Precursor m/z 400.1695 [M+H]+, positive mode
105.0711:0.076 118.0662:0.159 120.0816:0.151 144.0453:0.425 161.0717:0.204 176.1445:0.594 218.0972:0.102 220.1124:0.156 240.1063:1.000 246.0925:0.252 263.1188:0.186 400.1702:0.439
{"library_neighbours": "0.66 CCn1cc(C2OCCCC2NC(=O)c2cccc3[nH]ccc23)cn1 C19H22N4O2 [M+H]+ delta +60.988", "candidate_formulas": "C16H28F2NO6P (0.0 ppm), C21H25N3O3S (+1.4 ppm), C22H26NO4P (+5.7 ppm); 107 CHNOPSFCl formulas within 10 ppm", "formula": "C21H25N3O3S", "precursor_ion": "C21H26N3O3S+", "fragments": "263.1188 C17H15N2O+, 246.0925 C17H12NO+, 240.1063 C12H18NO2S+, 161.0717 C9H9N2O+, 144.0453 C9H6NO+, 120.0816 C8H10N+, 118.0662 C8H8N+, 105.0711 C8H9+", "name": "N-{1-[4-(diethylsulfamoyl)phenyl]ethyl}-1H-indole-2-carboxamide", "smiles": "CCN(CC)S(=O)(=O)c1ccc(C(C)NC(=O)c2cc3ccccc3[nH]2)cc1", "instrument": "Bruker timsTOF Pro 2", "collision_energy": "20/40/60 eV combined", "ccs": "201.7"}
